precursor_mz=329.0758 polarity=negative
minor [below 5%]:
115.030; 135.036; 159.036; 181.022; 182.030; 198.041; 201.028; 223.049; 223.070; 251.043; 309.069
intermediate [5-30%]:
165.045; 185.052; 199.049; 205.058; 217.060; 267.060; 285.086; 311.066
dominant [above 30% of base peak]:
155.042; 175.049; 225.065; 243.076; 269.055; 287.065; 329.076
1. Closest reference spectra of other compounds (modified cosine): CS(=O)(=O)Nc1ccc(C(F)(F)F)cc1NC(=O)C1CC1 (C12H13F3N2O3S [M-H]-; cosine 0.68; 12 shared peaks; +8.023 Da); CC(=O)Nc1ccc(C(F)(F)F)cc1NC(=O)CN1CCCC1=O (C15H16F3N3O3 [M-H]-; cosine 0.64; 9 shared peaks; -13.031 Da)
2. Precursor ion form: [M-H]-
3. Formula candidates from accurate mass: C14H13F3N2O4 (+1.0 ppm), C13H24Cl2O3S (+2.3 ppm), C12H21ClFO5P (+9.6 ppm); 85 CHNOPSFCl formulas within 10 ppm
4. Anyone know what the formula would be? C14H13F3N2O4
5. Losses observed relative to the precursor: C2H2O (ketene) to 287.065
6. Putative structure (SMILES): CC(=O)Nc1ccc(C(F)(F)F)cc1NC(=O)C1CC1C(=O)O
7. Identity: rac-(1R,2R)-2-{[2-acetamido-5-(trifluoromethyl)phenyl]carbamoyl}cyclopropane-1-carboxylic acid
8. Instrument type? Bruker timsTOF Pro 2
9. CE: stepped 20/40/60 eV
10. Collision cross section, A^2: 166.3
